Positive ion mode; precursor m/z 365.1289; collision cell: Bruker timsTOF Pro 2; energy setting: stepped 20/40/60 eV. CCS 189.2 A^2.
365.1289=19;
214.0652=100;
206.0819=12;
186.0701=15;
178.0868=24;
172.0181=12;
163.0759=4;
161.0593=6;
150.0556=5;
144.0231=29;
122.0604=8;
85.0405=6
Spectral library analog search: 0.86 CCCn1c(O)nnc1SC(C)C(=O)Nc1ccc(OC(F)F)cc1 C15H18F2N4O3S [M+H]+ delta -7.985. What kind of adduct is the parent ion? [M+H]+. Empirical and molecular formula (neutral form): C16H20N4O4S. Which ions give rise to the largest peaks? 206.0819 C11H12NO3+, 186.0701 C7H12N3OS+, 178.0868 C10H12NO2+, 161.0593 C10H9O2+, 150.0556 C8H8NO2+, 144.0231 C4H6N3OS+, 122.0604 C7H8NO+. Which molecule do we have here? N-(2,3-dihydro-1,4-benzodioxin-6-yl)-2-[(5-hydroxy-4-propyl-4H-1,2,4-triazol-3-yl)sulfanyl]propanamide. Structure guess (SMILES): CCCn1c(O)nnc1SC(C)C(=O)Nc1ccc2c(c1)OCCO2.
